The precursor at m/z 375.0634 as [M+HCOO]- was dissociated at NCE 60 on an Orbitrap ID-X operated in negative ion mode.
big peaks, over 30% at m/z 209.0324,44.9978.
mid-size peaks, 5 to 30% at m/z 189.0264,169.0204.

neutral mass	330.0650
fragments	209.0324 C10H4F3N2-, 189.0264 C10H3F2N2-, 169.0204 C10H2FN2-
formula	C14H13F3N2O2S
groups	sulfone; nitrile; benzene ring; indole; trifluoromethyl
smiles	CS(=O)(=O)CC(C)n1ccc2c(C(F)(F)F)c(C#N)ccc21
